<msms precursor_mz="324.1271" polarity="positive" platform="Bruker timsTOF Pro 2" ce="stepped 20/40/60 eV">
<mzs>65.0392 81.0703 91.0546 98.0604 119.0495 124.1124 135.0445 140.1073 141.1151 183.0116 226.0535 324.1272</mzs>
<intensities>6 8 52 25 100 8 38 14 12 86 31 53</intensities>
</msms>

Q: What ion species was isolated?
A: [M+H]+
Q: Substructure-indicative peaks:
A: 91.0546 = benzyl/tropylium
Q: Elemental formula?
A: C16H21NO4S
Q: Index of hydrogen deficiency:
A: 7
Q: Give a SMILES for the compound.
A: O=S(=O)(c1ccc2c(c1)CCO2)N1CCOC2CCCCC21
